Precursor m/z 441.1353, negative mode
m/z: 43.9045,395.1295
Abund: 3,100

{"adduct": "[M+HCOO]-", "candidate_formulas": "C19H20N6O2S (+0.6 ppm), C14H23F3N6S2 (-1.7 ppm), C14H27ClF2O8 (+2.1 ppm); 75 CHNOPSFCl formulas within 5 ppm", "formula": "C19H20N6O2S", "fragments": "395.1295 C19H19N6O2S-", "smiles": "c1ccc(NC(=O)CCC(=O)N2CCc3sccc3C2)cc1-c1nnnn1C", "instrument": "Orbitrap ID-X", "collision_energy": "NCE 15%"}
